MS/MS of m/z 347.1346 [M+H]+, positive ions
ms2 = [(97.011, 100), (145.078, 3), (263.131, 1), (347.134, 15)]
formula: C17H19FN4OS
smiles: Cn1cc(C#N)cc1C(=O)NCC1CC(F)CN1Cc1cccs1
instrument: Bruker timsTOF Pro 2
collision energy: 20/40/60 eV combined
ccs: 183.5
